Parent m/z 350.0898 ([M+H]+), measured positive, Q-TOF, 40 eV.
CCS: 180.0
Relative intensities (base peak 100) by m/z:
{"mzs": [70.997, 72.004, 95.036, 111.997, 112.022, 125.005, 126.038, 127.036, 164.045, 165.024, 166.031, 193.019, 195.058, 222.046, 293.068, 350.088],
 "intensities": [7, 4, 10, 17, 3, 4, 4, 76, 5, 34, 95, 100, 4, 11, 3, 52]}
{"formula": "C15H13F2N5OS", "smiles": "Cc1nc(-c2nnc[nH]2)sc1C(=O)N(C)Cc1ccc(F)c(F)c1"}
